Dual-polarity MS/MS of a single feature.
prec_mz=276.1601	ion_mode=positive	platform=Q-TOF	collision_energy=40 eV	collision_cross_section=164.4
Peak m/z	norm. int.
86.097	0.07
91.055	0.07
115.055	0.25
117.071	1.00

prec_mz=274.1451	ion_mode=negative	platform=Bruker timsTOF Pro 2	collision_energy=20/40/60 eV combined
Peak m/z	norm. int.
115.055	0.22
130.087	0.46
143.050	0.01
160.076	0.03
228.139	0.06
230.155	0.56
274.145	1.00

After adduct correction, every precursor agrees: 275.1528 from 276.1601 as [M+H]+, 275.1524 from 274.1451 as [M-H]-.
Formula: C16H21NO3
Fragments: from the [M-H]- precursor, 230.155 C15H20NO-; 228.139 C15H18NO-; 130.087 C6H12NO2-; 115.055 C9H7-
Smiles: CC(C)CC(NC(=O)C1Cc2ccccc2C1)C(=O)O
